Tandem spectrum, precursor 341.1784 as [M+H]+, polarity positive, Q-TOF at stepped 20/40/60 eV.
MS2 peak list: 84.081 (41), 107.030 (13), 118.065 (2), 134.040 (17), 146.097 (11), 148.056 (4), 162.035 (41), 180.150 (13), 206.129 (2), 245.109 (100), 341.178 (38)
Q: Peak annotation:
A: 245.109 C14H14FN2O+, 162.035 C9H5FNO+, 146.097 C10H12N+, 134.040 C8H5FN+, 84.081 C5H10N+
Q: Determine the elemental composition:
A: C19H21FN4O
Q: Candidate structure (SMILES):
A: Cc1cc(C)n(CC2CCCN2C(=O)c2cc3cc(F)ccc3[nH]2)n1
